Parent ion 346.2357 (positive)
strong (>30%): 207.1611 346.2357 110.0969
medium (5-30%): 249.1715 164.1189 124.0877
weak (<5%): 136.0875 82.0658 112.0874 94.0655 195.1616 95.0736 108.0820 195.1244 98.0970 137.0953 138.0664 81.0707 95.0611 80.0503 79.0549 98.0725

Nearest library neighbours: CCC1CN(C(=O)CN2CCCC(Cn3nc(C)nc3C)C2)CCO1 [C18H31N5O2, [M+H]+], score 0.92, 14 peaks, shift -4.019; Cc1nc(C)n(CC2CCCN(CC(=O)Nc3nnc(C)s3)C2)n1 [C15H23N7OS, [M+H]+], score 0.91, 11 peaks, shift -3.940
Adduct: [M+H]+
Which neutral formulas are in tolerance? C14H28FN7O2 (-1.2 ppm), C19H30F3NO (+1.4 ppm), C17H27N7O (+2.1 ppm), C14H31N7OS (-7.7 ppm), C19H36ClNS (+7.9 ppm); 17 CHNOPSFCl formulas within 10 ppm
What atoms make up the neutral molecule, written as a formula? C17H27N7O
What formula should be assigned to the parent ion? C17H28N7O+
Which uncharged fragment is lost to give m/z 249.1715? C4H7N3
Functional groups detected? amide; tertiary amine; piperidine; pyrazole
What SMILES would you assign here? Cc1cc(NC(=O)CN2CCCC(Cn3nc(C)nc3C)C2)n(C)n1
Instrument: Bruker timsTOF Pro 2
Collision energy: stepped 20/40/60 eV
CCS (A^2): 186.5
